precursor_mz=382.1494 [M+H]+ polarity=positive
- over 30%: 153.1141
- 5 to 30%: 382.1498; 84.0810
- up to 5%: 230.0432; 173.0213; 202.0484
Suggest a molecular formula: C17H18F3N5O2
What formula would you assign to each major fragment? 84.0810 C5H10N+
What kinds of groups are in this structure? amide; benzene ring; piperidine; trifluoromethyl
Molecular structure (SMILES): O=C(NCC(=O)N1CCCCC1c1nc[nH]n1)c1ccc(C(F)(F)F)cc1
MS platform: Bruker timsTOF Pro 2
CE: 20 eV
Collision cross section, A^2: 189.7
